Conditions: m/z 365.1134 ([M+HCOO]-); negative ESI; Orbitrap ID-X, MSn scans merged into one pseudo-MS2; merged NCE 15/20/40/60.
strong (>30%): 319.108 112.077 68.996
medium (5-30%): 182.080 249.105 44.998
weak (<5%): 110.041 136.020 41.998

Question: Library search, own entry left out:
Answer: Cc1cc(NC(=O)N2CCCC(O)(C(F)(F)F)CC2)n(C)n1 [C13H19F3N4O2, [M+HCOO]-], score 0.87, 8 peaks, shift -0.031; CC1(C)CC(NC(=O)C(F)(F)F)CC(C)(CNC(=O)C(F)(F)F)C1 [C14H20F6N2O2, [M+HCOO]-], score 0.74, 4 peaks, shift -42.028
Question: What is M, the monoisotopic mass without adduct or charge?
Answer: 320.1148
Question: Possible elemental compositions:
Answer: C11H20N4O5S (-0.8 ppm), C7H16F4N8S (-0.9 ppm), C14H16F4N2O2 (+1.3 ppm), C12H21FN4OS2 (+3.5 ppm); 30 CHNOPSFCl formulas within 5 ppm
Question: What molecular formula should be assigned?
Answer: C14H16F4N2O2
Question: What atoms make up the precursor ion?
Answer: C15H17F4N2O4-
Question: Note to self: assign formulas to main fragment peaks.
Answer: 319.108 C14H15F4N2O2-, 112.077 C6H10NO-, 68.996 CF3-
Question: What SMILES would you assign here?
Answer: O=C(Nc1cccc(F)c1)N1CCC(C(O)C(F)(F)F)CC1
